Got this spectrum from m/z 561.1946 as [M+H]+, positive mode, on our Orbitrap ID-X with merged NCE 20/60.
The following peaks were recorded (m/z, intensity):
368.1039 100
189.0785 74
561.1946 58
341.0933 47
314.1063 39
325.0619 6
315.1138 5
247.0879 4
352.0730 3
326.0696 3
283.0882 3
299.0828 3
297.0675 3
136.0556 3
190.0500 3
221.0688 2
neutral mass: 560.1871
formula: C30H26F2N4O5
rdbe: 19
class: Anilides
groups: amide; methoxy; benzene ring; pyridine; pyrazole; aryl fluoride
smiles: CCOc1cn(-c2ccc(F)cc2C)nc1C(=O)Nc1ccc(Oc2ccnc3cc(OC)c(OC)cc23)c(F)c1
